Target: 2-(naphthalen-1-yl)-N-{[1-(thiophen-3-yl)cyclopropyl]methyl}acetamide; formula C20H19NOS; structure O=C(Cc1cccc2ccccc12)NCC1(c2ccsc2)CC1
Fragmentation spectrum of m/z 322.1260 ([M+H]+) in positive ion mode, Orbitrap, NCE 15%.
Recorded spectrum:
INTENSE [over 30%]	154.0683
MODERATE [5 to 30%]	137.0419,141.0697,186.0913,322.1259
